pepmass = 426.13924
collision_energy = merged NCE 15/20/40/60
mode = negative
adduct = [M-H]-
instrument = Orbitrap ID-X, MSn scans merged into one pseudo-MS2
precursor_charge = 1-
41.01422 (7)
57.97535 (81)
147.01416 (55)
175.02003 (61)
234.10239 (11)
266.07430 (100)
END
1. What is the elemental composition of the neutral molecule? C24H21N5OS
2. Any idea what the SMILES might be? Cc1[nH]c(=O)c(C#N)c(C)c1CSc1nnc(-c2ccccc2)n1Cc1ccccc1
